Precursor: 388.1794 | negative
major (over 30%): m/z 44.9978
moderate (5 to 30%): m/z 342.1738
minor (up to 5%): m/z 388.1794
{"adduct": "[M+HCOO]-", "candidate_formulas": "C18H22FN5O (+1.0 ppm), C21H21N5 (+4.4 ppm), C17H26FNO5 (+4.9 ppm); 18 CHNOPSFCl formulas within 5 ppm", "formula": "C18H22FN5O", "rdbe": "10", "groups": "urea; benzene ring; piperidine; aryl fluoride", "smiles": "Cc1ccc(N2CCCC(NC(=O)NCc3cccc(F)c3)C2)nn1", "name": "1-[(3-fluorophenyl)methyl]-3-[1-(6-methylpyridazin-3-yl)piperidin-3-yl]urea", "instrument": "Orbitrap ID-X", "collision_energy": "NCE 15"}
